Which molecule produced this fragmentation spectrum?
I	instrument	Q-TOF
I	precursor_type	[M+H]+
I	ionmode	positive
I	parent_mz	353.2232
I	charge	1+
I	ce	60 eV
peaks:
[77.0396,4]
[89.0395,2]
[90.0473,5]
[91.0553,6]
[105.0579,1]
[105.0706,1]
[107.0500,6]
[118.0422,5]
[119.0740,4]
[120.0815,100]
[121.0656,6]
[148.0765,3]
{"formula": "C22H28N2O2", "smiles": "CNC(=O)c1ccc(CN2CCCC(Cc3ccc(OC)cc3)C2)cc1"}
